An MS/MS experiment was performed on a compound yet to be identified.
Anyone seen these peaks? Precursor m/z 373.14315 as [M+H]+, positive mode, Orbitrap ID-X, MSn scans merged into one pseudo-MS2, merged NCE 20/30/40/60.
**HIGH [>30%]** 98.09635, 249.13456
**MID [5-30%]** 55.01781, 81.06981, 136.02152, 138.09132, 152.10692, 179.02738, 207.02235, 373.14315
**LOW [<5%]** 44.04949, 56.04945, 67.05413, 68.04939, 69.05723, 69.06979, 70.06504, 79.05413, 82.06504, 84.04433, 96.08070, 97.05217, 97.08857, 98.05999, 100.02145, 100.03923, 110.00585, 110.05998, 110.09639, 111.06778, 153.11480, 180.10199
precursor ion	C17H21N6O2S+
fragments	207.02235 C9H7N2O2S+; 179.02738 C8H7N2OS+; 152.10692 C9H14NO+; 138.09132 C8H12NO+; 98.09635 C6H12N+; 81.06981 C6H9+; 56.04945 C3H6N+; 55.01781 C3H3O+
formula	C17H20N6O2S
groups	amide; piperidine; thiophene
smiles	O=C(CCc1nc(-c2cccs2)no1)N1CCC(Cn2ccnn2)CC1
